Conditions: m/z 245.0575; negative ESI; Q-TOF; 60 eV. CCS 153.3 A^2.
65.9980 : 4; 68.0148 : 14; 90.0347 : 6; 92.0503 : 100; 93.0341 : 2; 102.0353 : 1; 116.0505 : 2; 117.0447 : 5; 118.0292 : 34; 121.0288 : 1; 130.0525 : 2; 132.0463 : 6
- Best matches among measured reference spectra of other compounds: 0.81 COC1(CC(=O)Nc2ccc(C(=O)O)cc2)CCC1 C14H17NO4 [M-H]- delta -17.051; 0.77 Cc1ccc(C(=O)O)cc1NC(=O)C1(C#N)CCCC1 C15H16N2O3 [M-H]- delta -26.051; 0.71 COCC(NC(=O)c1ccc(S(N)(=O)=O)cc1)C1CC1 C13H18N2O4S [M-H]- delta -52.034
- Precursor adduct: [M-H]-
- Candidate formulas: C12H10N2O4 (+2.9 ppm), C9H14ClF3O2 (+5.4 ppm), C7H10F4N2O3 (+8.2 ppm); 26 CHNOPSFCl formulas within 10 ppm
- Which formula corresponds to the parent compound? C12H10N2O4
- Identify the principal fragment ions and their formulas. 118.0292 C7H4NO-; 92.0503 C6H6N-; 68.0148 C3H2NO-
- What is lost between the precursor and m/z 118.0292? C5H5NO3
- Detected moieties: carboxylic acid; amide; benzene ring
- Propose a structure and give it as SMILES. O=C(Cc1ccon1)Nc1ccc(C(=O)O)cc1
- Which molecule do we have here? 4-[2-(1,2-oxazol-3-yl)acetamido]benzoic acid
